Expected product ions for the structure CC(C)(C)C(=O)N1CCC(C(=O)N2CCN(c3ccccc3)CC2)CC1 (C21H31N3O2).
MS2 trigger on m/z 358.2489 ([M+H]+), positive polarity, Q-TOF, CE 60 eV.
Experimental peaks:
mz: 68.0497, 77.0387, 80.0506, 82.0653, 84.0810, 91.0543, 93.0572, 94.0653, 104.0499, 106.0663, 112.0763, 118.0660, 120.0814, 146.0950, 161.1099, 163.1234
INTENSITY: 32, 107, 48, 405, 911, 30, 62, 376, 47, 51, 691, 119, 999, 22, 32, 596
assignment: C4H6N+, C6H5+, C5H6N+, C5H8N+, C5H10N+, C7H7+, C6H7N+, C6H8N+, C7H6N+, C7H8N+, C6H10NO+, C8H8N+, C8H10N+, -, C10H13N2+, C10H15N2+
